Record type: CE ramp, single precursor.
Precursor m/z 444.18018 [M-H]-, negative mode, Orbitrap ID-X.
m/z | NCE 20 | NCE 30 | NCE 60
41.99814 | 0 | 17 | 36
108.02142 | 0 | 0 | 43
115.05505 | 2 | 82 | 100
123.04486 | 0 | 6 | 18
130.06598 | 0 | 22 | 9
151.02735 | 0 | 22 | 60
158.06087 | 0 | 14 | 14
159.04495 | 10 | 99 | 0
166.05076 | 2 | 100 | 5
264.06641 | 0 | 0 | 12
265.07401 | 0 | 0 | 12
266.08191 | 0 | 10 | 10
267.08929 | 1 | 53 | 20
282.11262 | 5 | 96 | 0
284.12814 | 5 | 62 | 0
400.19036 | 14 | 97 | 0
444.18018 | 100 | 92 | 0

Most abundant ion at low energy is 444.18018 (C27H26NO5-); at high energy it is 115.05505 (C9H7-).
{"formula": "C27H27NO5", "smiles": "O=C(O)C1(NC(=O)c2ccc(OC)c(OCCc3cccc(C)c3)c2)Cc2ccccc2C1"}
